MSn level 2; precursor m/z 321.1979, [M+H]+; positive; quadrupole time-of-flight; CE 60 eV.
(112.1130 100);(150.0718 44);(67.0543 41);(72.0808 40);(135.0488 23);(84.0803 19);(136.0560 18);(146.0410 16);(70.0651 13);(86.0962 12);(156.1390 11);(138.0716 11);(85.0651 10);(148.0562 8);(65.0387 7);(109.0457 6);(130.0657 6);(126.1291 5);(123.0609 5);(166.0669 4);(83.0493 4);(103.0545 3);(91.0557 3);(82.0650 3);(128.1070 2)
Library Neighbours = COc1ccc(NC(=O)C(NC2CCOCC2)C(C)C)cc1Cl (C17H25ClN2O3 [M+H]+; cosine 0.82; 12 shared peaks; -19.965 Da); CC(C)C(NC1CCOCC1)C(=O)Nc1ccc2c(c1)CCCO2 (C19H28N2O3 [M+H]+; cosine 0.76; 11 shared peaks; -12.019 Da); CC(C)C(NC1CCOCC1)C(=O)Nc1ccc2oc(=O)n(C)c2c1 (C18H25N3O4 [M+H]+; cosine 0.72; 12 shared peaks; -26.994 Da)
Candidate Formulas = C20H29ClO (-0.2 ppm), C15H26F2N2O3 (-1.6 ppm), C18H25FN2O2 (+1.9 ppm), C13H28N4O3S (+7.5 ppm); 18 CHNOPSFCl formulas within 10 ppm
Formula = C18H25FN2O2
Fragments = 150.0718 C9H9FN+; 146.0410 C9H5FN+; 136.0560 C8H7FN+; 135.0488 C8H6FN+; 112.1130 C7H14N+; 84.0803 C5H10N+; 72.0808 C4H10N+; 67.0543 C5H7+
Smiles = CC(C)C(NC1CCOCC1)C(=O)N1CCc2ccc(F)cc21
